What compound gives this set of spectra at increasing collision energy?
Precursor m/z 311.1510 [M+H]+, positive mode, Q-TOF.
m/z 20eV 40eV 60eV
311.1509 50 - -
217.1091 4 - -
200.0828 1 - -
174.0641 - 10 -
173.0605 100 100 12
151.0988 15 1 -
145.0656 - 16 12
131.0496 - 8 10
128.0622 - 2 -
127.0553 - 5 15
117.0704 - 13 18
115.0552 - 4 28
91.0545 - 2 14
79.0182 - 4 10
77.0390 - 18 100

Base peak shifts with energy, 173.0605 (C11H9O2+) first, then 77.0390 (C6H5+) at the top of the ramp.
Q: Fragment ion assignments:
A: 173.0605 C11H9O2+; 151.0988 C7H11N4+; 145.0656 C10H9O+; 127.0553 C10H7+; 117.0704 C9H9+; 115.0552 C9H7+; 77.0390 C6H5+
Q: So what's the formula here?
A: C17H18N4O2
Q: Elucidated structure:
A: c1(CNC2CCc3ncnn3C2)ccc(Oc2ccccc2)o1
